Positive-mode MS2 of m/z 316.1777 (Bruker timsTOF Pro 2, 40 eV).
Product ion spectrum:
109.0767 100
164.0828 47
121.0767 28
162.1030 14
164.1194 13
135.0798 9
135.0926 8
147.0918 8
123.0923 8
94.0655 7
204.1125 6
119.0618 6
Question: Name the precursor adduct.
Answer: [M+H]+
Question: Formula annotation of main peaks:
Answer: 164.1194 C9H14N3+; 164.0828 C8H10N3O+; 162.1030 C9H12N3+; 121.0767 C7H9N2+; 109.0767 C6H9N2+
Question: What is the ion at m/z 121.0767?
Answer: C7H9N2+
Question: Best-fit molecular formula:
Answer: C16H21N5O2
Question: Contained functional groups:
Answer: amide, aniline nitrogen, pyridine, pyrazole
Question: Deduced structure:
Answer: CN(C)c1cccc(NC(=O)C2CCOC2c2ccnn2C)n1
